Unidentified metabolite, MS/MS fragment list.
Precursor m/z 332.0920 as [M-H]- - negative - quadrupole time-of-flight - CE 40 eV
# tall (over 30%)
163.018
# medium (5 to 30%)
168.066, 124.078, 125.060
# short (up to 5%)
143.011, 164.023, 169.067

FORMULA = C15H15F4NO3
SMILES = O=C(NC1CCC(C(=O)O)CC1)c1cccc(C(F)(F)F)c1F
